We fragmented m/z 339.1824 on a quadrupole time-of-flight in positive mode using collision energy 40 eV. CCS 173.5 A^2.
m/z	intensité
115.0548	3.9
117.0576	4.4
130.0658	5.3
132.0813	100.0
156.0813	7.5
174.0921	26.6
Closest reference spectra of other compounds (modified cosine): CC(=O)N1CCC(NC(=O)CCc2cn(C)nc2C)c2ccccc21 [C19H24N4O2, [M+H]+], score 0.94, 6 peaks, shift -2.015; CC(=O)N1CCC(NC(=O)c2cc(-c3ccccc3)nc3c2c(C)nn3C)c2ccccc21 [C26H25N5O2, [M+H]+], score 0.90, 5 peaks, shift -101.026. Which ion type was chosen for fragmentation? [M+H]+. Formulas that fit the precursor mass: C19H22N4O2 (+2.5 ppm), C18H26O6 (+6.5 ppm), C12H27N4O5P (+9.5 ppm); 38 CHNOPSFCl formulas within 10 ppm. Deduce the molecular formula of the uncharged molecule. C19H22N4O2. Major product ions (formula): 174.0921 C11H12NO+; 156.0813 C11H10N+; 132.0813 C9H10N+; 130.0658 C9H8N+; 117.0576 C8H7N+. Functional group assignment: amide, benzene ring, alkyne. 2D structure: C#CCCC1(CCC(=O)NC2CCN(C(C)=O)c3ccccc32)N=N1. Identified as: N-(1-acetyl-1,2,3,4-tetrahydroquinolin-4-yl)-3-[3-(but-3-yn-1-yl)-3H-diazirin-3-yl]propanamide.
